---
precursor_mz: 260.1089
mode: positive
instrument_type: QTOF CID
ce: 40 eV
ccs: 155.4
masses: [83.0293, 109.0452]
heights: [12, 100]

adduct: [M+H-H2O]+
candidate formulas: C15H16FNO3 (+2.8 ppm), C10H17ClFN5O (+5.9 ppm), C8H13F2N7O2 (+8.3 ppm), C13H16ClN5 (+10.0 ppm); 22 CHNOPSFCl formulas within 10 ppm
formula: C15H16FNO3
fragments: 109.0452 C7H6F+
smiles: O=C(O)C1CC1C(=O)N(Cc1cccc(F)c1)C1CC1
